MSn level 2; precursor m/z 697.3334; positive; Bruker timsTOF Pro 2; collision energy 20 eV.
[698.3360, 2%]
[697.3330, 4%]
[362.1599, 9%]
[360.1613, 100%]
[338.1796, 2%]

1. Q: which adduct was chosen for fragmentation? [2M+Na]+
2. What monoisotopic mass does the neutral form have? 337.1712
3. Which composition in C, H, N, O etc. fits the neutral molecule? C18H27NO3S
4. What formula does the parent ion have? C36H54N2NaO6S2+
5. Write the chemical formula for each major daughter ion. 360.1613 C18H27NNaO3S+
